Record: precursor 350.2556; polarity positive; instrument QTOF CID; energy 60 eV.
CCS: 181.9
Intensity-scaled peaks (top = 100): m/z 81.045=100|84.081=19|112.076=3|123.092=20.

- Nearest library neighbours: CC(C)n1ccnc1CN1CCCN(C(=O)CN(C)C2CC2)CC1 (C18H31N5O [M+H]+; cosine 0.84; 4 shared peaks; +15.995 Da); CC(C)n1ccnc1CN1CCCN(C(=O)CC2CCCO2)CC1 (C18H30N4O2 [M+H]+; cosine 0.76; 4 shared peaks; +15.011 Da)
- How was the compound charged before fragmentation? [M+H]+
- Which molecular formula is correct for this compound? C18H31N5O2
- Assigned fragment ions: 123.092 C7H11N2+; 84.081 C5H10N+; 81.045 C4H5N2+
- SMILES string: n1(C(C)C)ccc(CNC(=O)C2CCCN(C(=O)NCC(C)C)C2)n1
